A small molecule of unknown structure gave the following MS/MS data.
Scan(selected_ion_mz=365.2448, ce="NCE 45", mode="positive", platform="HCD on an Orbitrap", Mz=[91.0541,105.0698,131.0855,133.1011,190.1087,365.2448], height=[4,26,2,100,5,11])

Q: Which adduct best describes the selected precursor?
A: [M+H]+
Q: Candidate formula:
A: C21H28N6
Q: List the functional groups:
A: tertiary amine; aniline nitrogen; benzene ring; piperazine
Q: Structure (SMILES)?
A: CCc1nnc2cc(N3CCN(Cc4ccc(C(C)C)cc4)CC3)cnn12
